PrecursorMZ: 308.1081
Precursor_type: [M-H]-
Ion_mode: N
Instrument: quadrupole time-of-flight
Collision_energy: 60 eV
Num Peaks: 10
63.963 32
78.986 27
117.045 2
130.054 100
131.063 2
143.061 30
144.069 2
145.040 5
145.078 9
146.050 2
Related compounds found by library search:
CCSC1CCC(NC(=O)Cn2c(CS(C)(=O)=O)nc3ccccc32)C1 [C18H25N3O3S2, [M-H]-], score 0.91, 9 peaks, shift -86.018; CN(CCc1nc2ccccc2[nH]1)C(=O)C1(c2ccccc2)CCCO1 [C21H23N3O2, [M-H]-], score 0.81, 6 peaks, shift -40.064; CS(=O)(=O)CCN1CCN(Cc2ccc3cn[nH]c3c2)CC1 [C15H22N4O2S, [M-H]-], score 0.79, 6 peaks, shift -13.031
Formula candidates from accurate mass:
C14H19N3O3S (+2.1 ppm), C12H21FNO5P (+4.0 ppm), C11H18ClF2N5O (-4.6 ppm), C9H20ClN7OS (+4.9 ppm), C7H19F3N5O3P (-7.7 ppm); 37 CHNOPSFCl formulas within 10 ppm
Elemental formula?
C14H19N3O3S
Elemental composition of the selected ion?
C14H18N3O3S-
Annotated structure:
CC(C)NC(=O)Cn1c(CS(C)(=O)=O)nc2ccccc21
